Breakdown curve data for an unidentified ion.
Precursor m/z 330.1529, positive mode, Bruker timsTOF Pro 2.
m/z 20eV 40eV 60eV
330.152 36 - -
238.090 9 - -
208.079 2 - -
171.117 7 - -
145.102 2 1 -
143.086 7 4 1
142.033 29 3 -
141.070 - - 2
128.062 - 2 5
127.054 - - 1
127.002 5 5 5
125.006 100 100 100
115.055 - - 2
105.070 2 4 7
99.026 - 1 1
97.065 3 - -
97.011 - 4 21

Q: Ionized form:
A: [M+H]+
Q: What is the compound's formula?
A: C19H23NO2S
Q: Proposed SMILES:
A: Cc1ccccc1C1(CNC(=O)c2sccc2C)CCOCC1
